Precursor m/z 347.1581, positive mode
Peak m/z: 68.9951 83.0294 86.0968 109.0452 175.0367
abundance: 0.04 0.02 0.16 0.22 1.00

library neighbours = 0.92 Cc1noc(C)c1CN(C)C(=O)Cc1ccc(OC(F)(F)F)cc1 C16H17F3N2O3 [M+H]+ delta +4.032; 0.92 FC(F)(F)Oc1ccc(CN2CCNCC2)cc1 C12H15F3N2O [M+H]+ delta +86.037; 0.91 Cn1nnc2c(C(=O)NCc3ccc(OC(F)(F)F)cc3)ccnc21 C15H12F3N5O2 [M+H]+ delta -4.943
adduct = [M+H]+
candidate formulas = C11H27FN4O3S2 (-0.1 ppm), C11H27N2O8P (+0.9 ppm), C16H21F3N2O3 (+1.1 ppm); 65 CHNOPSFCl formulas within 10 ppm
formula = C16H21F3N2O3
smiles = CNC(=O)C(CC(C)C)NC(=O)Cc1ccc(OC(F)(F)F)cc1
instrument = Bruker timsTOF Pro 2
collision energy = 60 eV
ccs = 176.3
